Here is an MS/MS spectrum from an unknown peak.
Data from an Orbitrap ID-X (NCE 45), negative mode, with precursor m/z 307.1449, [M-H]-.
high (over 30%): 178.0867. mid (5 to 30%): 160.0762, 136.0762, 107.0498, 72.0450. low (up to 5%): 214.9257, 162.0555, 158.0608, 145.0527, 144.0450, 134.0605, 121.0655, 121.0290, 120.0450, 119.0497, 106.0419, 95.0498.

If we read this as [M-H]-, the neutral should be 307.1449 + 1.0073 = 308.1522 Da.
5 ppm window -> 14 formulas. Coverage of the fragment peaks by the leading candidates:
C9H18F2N8O2 +0.3 ppm, 97%
C19H20N2O2 -1.0 ppm, 99%
C10H22FN6O2P -1.3 ppm, 99%
C11H22ClFN6O -1.9 ppm, 83%
C16H21FN2O3 -4.7 ppm, 99%
Parsimony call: C19H20N2O2 (-1.0 ppm, RDBE 11) beats C16H21FN2O3, which covers the fragments equally but needs more heteroatom kinds.
How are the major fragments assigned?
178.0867 C10H12NO2-, loss of C9H7N
160.0762 C10H10NO-, loss of C9H9NO
145.0527 C9H7NO-, loss of C10H12NO
136.0762 C8H10NO-, loss of C11H9NO
119.0497 C8H7O-, loss of C11H12N2O
107.0498 C7H7O-, loss of C12H12N2O
72.0450 C3H6NO-, loss of C16H13NO
Spectrum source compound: CN(Cc1cccc(O)c1)C(=O)CCc1c[nH]c2ccccc12, C19H20N2O2.
